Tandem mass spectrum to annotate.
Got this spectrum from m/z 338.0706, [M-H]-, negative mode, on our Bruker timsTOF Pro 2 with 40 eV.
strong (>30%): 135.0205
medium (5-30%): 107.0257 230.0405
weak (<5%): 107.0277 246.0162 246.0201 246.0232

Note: [M-H]- assumed; M = 338.0706 + 1.0073 = 339.0779 Da.
Of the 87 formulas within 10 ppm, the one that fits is C18H14ClN3O2 (+1.2 ppm, RDBE 13).
Reading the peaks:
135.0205 C6H3N2O2-, loss of C12H10ClN
107.0257 C5H3N2O-, loss of C13H10ClNO
Cleaved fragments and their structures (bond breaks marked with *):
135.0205 *Oc1cccnc1NC(*)=O
107.0257 *Nc1ncccc1O*
Taken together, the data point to n1ccc(COc2cccnc2NC(=O)c2ccc(Cl)cc2)cc1 (C18H14ClN3O2).
